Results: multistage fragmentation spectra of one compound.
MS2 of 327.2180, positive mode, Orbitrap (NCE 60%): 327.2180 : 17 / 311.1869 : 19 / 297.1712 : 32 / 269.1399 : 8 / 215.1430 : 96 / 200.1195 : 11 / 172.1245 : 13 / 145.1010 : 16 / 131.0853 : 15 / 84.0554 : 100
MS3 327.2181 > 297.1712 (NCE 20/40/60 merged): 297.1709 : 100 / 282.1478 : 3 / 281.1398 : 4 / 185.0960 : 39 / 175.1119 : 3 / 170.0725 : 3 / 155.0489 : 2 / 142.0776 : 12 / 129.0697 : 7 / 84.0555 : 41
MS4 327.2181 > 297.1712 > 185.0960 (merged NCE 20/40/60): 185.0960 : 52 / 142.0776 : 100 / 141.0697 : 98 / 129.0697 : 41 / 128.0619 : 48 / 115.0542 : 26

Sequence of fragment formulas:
C19H27N4O+ -(C2H6)-> C17H21N4O+ -(C4H8N4)-> C13H13O+
Adduct	[M+H]+
Formula	C19H26N4O
Smiles	Cn1nncc1CNC(=O)c1ccc2c(c1)C(C)(C)CCC2(C)C
